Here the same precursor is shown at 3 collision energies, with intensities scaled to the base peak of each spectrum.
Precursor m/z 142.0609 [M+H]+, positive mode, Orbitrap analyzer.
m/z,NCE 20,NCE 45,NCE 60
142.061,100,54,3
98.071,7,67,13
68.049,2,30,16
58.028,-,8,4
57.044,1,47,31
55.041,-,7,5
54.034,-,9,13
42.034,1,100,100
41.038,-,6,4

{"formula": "C5H7N3O2", "smiles": "Cc1nnn(C)c1C(=O)O"}
